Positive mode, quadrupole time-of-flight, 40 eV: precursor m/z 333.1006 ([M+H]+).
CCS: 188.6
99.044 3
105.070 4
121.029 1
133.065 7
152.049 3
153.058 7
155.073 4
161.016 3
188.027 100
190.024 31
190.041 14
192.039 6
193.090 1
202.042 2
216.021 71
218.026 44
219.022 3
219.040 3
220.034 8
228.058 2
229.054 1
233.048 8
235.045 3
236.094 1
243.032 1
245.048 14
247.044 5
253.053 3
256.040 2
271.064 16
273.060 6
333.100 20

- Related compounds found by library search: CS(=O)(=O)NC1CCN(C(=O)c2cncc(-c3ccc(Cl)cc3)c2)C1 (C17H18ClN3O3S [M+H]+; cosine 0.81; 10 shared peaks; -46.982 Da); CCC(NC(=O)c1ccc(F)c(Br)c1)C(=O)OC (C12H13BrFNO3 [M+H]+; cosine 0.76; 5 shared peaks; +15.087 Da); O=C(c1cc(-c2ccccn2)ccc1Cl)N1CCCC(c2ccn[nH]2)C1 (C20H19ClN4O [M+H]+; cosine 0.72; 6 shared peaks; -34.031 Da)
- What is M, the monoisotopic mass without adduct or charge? 332.0928
- Neutral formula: C17H17ClN2O3
- Precursor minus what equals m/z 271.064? C2H6O2
- Structure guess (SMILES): c1ncc(-c2ccc(Cl)cc2)cc1C(=O)NCC1COCCO1
